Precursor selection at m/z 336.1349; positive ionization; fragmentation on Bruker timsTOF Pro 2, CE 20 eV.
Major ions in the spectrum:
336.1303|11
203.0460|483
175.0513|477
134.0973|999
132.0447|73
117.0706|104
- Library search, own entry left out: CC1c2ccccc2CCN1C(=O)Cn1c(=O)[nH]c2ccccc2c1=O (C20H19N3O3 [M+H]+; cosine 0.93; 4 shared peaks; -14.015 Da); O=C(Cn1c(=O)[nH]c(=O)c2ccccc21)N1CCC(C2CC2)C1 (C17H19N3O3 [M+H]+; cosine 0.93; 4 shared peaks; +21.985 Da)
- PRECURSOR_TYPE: [M+H]+
- Which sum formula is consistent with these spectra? C19H17N3O3
- Determine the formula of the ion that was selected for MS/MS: C19H18N3O3+
- Please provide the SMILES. CC1c2ccccc2CN1C(=O)Cn1c(=O)[nH]c(=O)c2ccccc21
